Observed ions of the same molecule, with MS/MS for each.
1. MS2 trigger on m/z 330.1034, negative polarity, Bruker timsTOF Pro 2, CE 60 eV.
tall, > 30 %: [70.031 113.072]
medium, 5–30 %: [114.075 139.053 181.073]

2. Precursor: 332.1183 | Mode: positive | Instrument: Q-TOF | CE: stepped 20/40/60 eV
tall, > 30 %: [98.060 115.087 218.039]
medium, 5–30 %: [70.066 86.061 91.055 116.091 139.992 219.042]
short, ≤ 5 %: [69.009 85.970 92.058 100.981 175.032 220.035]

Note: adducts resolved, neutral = 331.1107 from 330.1034 as [M-H]-; 331.1110 from 332.1183 as [M+H]+.
formula: C15H17N5O2S
fragments: from the [M-H]- precursor, 139.053 C6H7N2O2-; 113.072 C5H9N2O-; 70.031 C3H4NO-
smiles: NC(=O)C1CCN(C(=O)Nc2nnc(Cc3ccccc3)s2)C1
